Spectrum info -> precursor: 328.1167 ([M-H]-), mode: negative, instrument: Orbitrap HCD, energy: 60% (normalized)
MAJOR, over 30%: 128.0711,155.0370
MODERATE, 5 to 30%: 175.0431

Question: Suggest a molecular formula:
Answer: C16H18F3NO3
Question: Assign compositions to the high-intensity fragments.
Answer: 128.0711 C6H10NO2-
Question: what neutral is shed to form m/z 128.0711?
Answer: C10H7F3O
Question: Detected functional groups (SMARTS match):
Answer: carboxylic acid, amide, benzene ring, piperidine, trifluoromethyl
Question: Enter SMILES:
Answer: O=C(O)C1CCCN(C(=O)CC(c2ccccc2)C(F)(F)F)C1
